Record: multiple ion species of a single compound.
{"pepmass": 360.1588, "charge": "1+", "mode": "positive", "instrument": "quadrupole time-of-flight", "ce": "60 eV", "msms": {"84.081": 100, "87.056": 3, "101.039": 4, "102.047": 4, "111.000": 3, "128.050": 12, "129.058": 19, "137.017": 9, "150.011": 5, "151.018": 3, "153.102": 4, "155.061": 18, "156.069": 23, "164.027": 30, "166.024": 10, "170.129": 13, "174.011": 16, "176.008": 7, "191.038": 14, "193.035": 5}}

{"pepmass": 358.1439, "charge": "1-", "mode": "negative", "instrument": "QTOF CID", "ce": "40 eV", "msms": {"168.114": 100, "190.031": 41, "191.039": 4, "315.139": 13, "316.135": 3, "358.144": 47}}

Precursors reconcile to 359.1515 from 360.1588 as [M+H]+, 359.1512 from 358.1439 as [M-H]-.
1. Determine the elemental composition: C18H22ClN5O
2. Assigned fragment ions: from the [M+H]+ precursor, 191.038 C10H8ClN2+, 174.011 C10H5ClN+, 156.069 C10H8N2+, 155.061 C10H7N2+, 84.081 C5H10N+
3. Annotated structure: O=C1NCCN1C1CCCN(Cc2c[nH]nc2-c2cccc(Cl)c2)C1
